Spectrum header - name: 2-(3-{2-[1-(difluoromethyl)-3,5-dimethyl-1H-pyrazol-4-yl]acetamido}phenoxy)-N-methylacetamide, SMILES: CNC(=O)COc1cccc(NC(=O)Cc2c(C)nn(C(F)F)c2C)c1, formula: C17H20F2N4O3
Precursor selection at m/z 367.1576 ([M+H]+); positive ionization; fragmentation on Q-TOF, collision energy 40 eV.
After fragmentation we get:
# HIGH [30-100%]
109.076, 163.087, 159.073, 122.060
# MID [5-30%]
137.071, 258.124, 132.044, 230.130
# LOW [0-5%]
299.152, 173.071, 276.114, 256.108, 110.060, 135.093, 149.071
